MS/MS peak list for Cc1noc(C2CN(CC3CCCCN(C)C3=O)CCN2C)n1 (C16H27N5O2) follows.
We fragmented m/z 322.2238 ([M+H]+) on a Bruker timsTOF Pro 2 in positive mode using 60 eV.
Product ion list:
140.108 5 C8H14NO+
111.093 100 C6H11N2+
98.084 18 C5H10N2+
97.076 5 C5H9N2+
96.068 9 C5H8N2+
95.061 2 C5H7N2+
84.081 2 C5H10N+
83.061 21 C4H7N2+
82.065 22 C5H8N+
80.050 3 C5H6N+
70.065 8 C4H8N+
68.050 2 C4H6N+
CCS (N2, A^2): 172.2
